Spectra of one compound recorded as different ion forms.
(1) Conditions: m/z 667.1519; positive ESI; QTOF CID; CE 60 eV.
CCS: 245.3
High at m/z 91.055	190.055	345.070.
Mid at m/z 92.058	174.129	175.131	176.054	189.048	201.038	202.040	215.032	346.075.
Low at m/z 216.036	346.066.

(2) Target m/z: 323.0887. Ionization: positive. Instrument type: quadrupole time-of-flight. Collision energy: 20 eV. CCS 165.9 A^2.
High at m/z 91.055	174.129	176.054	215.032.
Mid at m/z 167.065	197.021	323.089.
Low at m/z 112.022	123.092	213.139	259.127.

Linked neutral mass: 322.0813 from 667.1519 as [2M+Na]+, 322.0814 from 323.0887 as [M+H]+
Q: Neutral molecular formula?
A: C15H18N2O2S2
Q: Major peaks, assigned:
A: from the [2M+Na]+ precursor, 345.070 C15H18N2NaO2S2+; 91.055 C7H7+
Q: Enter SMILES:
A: O=S(=O)(Cc1ccccc1)N1CCCCC1c1nccs1
